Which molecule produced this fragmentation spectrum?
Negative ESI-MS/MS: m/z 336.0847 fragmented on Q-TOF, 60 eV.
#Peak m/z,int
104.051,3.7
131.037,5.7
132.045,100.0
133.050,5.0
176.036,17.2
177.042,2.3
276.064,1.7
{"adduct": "[M-H]-", "neutral_mass": "337.0926", "precursor_ion": "C17H13F3NO3-", "fragments": "176.036 C9H6NO3-; 132.045 C8H6NO-; 131.037 C8H5NO-; 104.051 C7H6N-", "formula": "C17H14F3NO3", "rdbe": "10", "groups": "ester, benzene ring, pyridine, trifluoromethyl", "smiles": "c1c(COC(=O)c2cc3c([nH]c2=O)CCC3)cccc1C(F)(F)F"}
